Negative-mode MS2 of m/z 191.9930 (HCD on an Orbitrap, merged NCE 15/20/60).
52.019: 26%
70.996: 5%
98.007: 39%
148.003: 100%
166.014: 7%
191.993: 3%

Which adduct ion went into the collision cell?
[M-H]-
Formulas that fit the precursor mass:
C9H4FNOS (+2.7 ppm), C6H5F2NO2S (-3.3 ppm), C8H3NO5 (-4.4 ppm)
Give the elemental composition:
C6H5F2NO2S
Deduce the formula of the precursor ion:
C6H4F2NO2S-
Determine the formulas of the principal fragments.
148.003 C5H4F2NS-; 98.007 C4H4NS-
Substructure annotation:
carboxylic acid; thiazole
Q: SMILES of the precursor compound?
Cc1csc(C(F)(F)C(=O)O)n1
